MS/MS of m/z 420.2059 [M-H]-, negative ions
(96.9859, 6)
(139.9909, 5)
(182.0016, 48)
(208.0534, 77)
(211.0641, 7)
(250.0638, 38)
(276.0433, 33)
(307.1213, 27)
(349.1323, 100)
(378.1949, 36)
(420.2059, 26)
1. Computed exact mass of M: 421.2148
2. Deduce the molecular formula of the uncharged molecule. C20H31N5O3S
3. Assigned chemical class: N-arylamides
4. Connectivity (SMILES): CCCCNC(=O)C1CCN(c2nc(NC(C)=O)c(C(=O)N3CCCC3)s2)CC1
5. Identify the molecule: N-BUTYL-1-[4-ACETAMIDO-5-(PYRROLIDINE-1-CARBONYL)-1,3-THIAZOL-2-YL]PIPERIDINE-4-CARBOXAMIDE
6. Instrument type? Orbitrap ID-X
7. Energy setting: NCE 30%
